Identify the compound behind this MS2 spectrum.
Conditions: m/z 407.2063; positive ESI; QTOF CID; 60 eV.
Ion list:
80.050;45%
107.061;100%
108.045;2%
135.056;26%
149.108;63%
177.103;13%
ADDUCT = [M+H]+
NEUTRAL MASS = 406.1980
FORMULA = C21H25F3N4O
SMILES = CCCn1ncc(C(=O)NC2CCN(c3ccc(C(F)(F)F)cc3)C2)c1C1CC1
